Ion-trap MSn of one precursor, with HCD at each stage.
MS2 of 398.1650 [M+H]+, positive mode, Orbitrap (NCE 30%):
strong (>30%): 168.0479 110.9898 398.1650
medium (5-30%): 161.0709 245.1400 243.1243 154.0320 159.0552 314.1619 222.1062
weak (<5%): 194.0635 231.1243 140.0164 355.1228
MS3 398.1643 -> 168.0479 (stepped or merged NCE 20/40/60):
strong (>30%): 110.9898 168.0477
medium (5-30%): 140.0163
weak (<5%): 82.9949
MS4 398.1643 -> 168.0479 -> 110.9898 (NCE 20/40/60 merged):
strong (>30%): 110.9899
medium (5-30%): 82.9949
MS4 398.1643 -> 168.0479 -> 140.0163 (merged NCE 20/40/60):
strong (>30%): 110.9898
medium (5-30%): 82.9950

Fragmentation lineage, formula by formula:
C20H24N5O2S+ -(C12H14N4O)-> C8H10NOS+ -(C3H7N)-> C5H3OS+
C20H24N5O2S+ -(C12H14N4O)-> C8H10NOS+ -(C2H4)-> C6H6NOS+
Which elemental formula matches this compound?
C20H23N5O2S
Inferred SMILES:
CCCc1noc(-c2cccnc2N2CCCN(C(=O)c3cccs3)CC2)n1
Name:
1-[3-(3-PROPYL-1,2,4-OXADIAZOL-5-YL)PYRIDIN-2-YL]-4-(THIOPHENE-2-CARBONYL)-1,4-DIAZEPANE
